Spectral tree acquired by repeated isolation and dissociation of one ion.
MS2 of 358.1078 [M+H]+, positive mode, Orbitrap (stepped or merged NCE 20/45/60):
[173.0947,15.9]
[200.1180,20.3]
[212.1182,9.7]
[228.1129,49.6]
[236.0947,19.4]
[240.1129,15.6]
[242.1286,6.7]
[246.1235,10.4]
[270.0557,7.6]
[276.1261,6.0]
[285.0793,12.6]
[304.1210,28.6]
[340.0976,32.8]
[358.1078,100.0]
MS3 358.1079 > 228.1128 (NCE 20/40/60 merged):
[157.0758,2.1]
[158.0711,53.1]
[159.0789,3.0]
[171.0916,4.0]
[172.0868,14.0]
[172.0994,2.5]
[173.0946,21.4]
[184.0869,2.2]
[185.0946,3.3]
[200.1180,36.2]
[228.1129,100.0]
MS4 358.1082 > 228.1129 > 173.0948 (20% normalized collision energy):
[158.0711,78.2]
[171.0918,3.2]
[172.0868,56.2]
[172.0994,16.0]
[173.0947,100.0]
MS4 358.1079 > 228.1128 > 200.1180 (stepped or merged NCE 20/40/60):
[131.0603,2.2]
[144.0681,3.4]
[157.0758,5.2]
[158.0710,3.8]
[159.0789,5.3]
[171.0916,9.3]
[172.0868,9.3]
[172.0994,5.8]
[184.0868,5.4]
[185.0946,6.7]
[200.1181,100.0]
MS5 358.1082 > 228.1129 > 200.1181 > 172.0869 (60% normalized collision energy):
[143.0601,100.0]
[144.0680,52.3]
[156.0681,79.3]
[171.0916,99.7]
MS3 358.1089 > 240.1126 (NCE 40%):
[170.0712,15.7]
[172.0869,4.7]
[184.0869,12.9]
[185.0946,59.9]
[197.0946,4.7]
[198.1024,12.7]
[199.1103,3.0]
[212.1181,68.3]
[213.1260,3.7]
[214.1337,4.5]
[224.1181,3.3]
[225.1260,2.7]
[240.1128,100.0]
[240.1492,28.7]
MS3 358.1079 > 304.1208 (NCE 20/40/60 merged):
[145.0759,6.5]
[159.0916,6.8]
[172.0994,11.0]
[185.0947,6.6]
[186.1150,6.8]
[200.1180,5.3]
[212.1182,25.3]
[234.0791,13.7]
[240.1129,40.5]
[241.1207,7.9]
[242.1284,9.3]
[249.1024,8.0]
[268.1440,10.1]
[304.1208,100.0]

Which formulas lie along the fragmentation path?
C16H22Cl2N3O2+ -(C3H8Cl2O)-> C13H14N3O+ -(C3H3O)-> C10H11N3+
C16H22Cl2N3O2+ -(C3H8Cl2O)-> C13H14N3O+ -(CO)-> C12H14N3+ -(C2H4)-> C10H10N3+
C16H22Cl2N3O2+ -(C2H8Cl2O)-> C14H14N3O+
C16H22Cl2N3O2+ -(ClH3O)-> C16H19ClN3O+
FORMULA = C16H21Cl2N3O2
SMILES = C(CCl)N(CCCl)c1ccc2c(c1)nc(CCCC(=O)O)n2C
NAME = Bendamustine
